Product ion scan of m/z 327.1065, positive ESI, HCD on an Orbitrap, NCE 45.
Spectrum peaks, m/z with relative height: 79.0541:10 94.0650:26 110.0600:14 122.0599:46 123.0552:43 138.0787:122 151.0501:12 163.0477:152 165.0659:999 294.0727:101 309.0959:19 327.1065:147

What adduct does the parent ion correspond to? [M+H]+
Give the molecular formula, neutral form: C14H13F3N4O2
Structure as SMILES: COc1cc(CNC(=O)c2cc(C(F)(F)F)nc(C)n2)ccn1
Molecule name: N-[(2-Methoxypyridin-4-yl)methyl]-2-methyl-6-(trifluoromethyl)pyrimidine-4-carboxamide
